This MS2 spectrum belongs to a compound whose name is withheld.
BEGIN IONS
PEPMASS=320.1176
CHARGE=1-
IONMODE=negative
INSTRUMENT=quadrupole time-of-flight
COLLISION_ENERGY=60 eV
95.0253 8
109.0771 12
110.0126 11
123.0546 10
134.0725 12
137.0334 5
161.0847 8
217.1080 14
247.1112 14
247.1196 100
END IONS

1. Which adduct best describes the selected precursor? [M-H]-
2. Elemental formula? C14H19N5O2S
3. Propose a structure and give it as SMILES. O1CCC(C(=O)Nc2nnc(C)s2)C1c1c(C)nn(C)c1C
